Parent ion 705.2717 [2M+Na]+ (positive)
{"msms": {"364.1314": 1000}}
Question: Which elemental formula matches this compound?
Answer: C15H23N3O4S
Question: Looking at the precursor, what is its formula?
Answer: C30H46N6NaO8S2+
Question: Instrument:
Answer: Bruker timsTOF Pro 2
Question: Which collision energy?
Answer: 60 eV
Question: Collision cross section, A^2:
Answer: 265.4
